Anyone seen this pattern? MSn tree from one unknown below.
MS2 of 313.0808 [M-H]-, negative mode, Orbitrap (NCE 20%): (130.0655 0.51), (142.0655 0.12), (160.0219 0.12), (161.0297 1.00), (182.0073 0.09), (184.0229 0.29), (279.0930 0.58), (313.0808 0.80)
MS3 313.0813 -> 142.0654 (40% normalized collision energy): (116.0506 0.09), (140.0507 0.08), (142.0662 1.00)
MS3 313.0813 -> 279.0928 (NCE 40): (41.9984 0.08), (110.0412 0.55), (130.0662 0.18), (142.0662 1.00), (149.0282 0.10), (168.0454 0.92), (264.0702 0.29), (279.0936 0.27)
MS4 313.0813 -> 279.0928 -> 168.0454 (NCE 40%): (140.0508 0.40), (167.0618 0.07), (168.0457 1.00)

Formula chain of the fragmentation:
C17H14FN2OS- -(H2S)-> C17H12FN2O-
Q: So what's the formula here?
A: C17H15FN2OS
Q: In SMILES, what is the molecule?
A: Cc1[nH]c2ccccc2c1SCC(=O)Nc1ccc(F)cc1
